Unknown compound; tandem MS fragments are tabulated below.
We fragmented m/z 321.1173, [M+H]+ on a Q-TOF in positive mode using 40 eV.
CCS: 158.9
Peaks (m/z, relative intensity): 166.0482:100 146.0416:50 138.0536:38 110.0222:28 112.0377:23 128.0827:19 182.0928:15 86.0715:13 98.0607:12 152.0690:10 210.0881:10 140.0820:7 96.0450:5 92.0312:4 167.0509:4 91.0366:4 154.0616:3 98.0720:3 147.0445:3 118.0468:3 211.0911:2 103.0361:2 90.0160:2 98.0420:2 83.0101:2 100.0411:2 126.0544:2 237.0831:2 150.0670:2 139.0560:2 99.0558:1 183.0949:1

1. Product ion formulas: 166.0482 C6H7F3NO+, 146.0416 C6H6F2NO+, 138.0536 C5H7F3N+
2. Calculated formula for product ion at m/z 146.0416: C6H6F2NO+
3. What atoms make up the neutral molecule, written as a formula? C12H15F3N4O3
4. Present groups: amide; lactam; trifluoromethyl
5. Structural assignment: Cc1nc(CN(C)C(=O)C2CC(=O)N(CC(F)(F)F)C2)no1
